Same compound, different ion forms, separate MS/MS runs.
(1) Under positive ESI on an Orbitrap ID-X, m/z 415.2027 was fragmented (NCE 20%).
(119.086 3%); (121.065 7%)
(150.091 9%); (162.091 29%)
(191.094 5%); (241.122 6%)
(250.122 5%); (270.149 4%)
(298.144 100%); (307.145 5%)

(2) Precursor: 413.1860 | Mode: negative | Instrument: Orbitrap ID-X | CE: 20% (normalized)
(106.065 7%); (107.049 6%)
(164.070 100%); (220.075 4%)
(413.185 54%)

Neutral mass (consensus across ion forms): 414.1954 from 415.2027 as [M+H]+; 414.1933 from 413.1860 as [M-H]-
formula: C26H26N2O3
fragments: from the [M+H]+ precursor, 307.145 C19H19N2O2+; 298.144 C18H20NO3+; 162.091 C10H12NO+; 150.091 C9H12NO+; 121.065 C8H9O+
smiles: COc1ccc(C(CNC(=O)COc2ccccc2C)c2c[nH]c3ccccc23)cc1
name: N-[2-(1H-indol-3-yl)-2-(4-methoxyphenyl)ethyl]-2-(2-methylphenoxy)acetamide
